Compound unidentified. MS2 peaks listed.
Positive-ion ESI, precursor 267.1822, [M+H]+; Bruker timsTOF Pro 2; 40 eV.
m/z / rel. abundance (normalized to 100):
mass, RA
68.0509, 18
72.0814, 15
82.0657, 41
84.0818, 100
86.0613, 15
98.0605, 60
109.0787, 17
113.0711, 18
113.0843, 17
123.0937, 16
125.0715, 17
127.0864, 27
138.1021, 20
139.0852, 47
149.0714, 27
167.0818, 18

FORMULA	C13H22N4O2
SMILES	Cc1nn(C)c(C)c1OCC(=O)N1CCCC(N)C1
